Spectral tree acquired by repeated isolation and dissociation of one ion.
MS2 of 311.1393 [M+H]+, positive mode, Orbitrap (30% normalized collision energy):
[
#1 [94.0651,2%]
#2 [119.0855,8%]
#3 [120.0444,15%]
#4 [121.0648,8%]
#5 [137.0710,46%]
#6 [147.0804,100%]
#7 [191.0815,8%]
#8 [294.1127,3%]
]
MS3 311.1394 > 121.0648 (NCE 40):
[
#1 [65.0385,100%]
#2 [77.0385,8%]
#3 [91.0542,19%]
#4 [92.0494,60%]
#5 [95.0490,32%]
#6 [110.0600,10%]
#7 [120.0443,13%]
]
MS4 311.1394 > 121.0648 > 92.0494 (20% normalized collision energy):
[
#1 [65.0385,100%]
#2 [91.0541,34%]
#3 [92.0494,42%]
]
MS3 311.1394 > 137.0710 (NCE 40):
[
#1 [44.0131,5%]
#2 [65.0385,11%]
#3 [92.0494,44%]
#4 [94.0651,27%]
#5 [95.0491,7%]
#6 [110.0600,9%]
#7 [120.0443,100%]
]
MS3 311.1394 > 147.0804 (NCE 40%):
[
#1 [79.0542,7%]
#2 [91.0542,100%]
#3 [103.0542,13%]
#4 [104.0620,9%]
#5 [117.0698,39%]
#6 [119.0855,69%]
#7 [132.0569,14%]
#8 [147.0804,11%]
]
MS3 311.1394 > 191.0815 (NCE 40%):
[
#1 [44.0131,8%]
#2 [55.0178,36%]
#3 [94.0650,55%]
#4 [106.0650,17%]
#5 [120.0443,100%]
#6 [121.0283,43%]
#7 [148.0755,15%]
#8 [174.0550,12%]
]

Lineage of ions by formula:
C18H19N2O3+ -(C10H10N2O2)-> C8H9O+
C18H19N2O3+ -(C11H10O2)-> C7H9N2O+
C18H19N2O3+ -(C8H8N2O2)-> C10H11O+
C18H19N2O3+ -(C8H8O)-> C10H11N2O2+
1. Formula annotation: C18H18N2O3
2. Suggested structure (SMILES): c1cc(NC(=O)C2CCc3cc(C)ccc3O2)ccc1C(N)=O
